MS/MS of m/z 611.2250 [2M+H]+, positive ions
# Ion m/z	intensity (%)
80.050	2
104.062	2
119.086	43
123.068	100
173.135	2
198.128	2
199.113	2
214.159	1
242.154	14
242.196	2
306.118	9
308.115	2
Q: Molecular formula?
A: C16H19NO3S
Q: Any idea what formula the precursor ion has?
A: C32H39N2O6S2+
Q: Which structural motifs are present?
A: sulfone; benzene ring; pyridine
Q: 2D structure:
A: Cc1ccc(C)c(CS(=O)(=O)Cc2ccn(C)c(=O)c2)c1
Q: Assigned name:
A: 4-{[(2,5-dimethylphenyl)methanesulfonyl]methyl}-1-methyl-1,2-dihydropyridin-2-one
Q: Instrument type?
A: Bruker timsTOF Pro 2
Q: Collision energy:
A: 60 eV
Q: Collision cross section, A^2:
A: 235.1
